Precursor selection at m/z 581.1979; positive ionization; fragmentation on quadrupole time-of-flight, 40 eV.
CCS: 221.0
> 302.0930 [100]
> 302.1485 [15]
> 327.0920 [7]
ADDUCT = [2M+Na]+
FORMULA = C13H17N3O2S
